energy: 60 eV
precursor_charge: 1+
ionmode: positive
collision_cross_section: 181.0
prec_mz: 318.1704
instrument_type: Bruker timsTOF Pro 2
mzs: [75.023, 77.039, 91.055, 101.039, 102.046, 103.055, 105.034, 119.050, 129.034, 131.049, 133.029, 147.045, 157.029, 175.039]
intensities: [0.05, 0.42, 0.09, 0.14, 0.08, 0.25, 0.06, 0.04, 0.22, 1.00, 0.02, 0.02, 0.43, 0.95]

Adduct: [M+H]+
Formula: C18H23NO4
Smiles: c1c(CN2CCCOC(C(C)C)C2)ccc2oc(C(=O)O)cc12
Name: 5-{[2-(propan-2-yl)-1,4-oxazepan-4-yl]methyl}-1-benzofuran-2-carboxylic acid
